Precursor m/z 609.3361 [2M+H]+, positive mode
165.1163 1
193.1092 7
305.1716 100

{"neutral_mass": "304.1648", "formula": "C14H20N6O2", "fragments": "305.1716 C14H21N6O2+; 193.1092 C9H13N4O+", "smiles": "CCCc1noc(CN2CCN(c3cnn(C)c3)C(=O)C2)n1", "instrument": "Bruker timsTOF Pro 2", "collision_energy": "20 eV", "ccs": "249.5"}
